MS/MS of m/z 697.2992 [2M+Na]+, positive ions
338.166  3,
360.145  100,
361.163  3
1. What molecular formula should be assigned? C15H20FN5O3
2. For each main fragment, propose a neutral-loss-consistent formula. 360.145 C15H20FN5NaO3+
3. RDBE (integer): 8
4. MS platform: Bruker timsTOF Pro 2
5. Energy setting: 20 eV
6. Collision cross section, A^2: 253.5
